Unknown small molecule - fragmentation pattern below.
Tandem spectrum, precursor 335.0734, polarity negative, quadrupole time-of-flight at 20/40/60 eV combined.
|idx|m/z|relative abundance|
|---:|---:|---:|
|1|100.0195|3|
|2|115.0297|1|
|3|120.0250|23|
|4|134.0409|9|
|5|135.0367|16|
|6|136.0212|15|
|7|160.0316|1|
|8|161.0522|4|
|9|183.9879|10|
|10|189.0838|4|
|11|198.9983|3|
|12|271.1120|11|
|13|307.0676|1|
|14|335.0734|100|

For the [M-H]- case the neutral comes to 335.0734 + 1.0073 = 336.0807 Da.
Mass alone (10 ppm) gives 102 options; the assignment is C13H13FN6O2S, error +0.6 ppm, RDBE 10.
Candidate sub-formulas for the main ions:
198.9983 C7H4FN2O2S-, loss of C6H8N4
183.9879 C7H3FNO2S-, loss of C6H9N5
120.0250 C7H3FN-, loss of C6H9N5O2S
Structural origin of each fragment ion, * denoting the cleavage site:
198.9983 *NS(=O)(=O)c1ccc(C#N)c(F)c1
183.9879 *S(=O)(=O)c1ccc(C#N)c(F)c1
120.0250 *c1ccc(C#N)c(F)c1
On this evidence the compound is 4-cyano-3-fluoro-N-{5H,6H,7H,8H,9H-[1,2,3,4]tetrazolo[1,5-a]azepin-7-yl}benzene-1-sulfonamide (C13H13FN6O2S), SMILES c1cc(C#N)c(F)cc1S(=O)(=O)NC1CCc2nnnn2CC1.
